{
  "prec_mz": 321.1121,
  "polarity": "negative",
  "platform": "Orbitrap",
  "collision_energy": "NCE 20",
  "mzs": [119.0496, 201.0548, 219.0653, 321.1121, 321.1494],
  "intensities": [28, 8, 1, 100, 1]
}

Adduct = [M-H]-
Formula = C20H18O4
Class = Linear 1,3-diarylpropanoids
Np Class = Shikimates and Phenylpropanoids > Flavonoids
Name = Isobavachromene
Smiles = CC1(C)C=Cc2c(ccc(C(=O)C=Cc3ccc(O)cc3)c2O)O1
Main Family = Moraceae
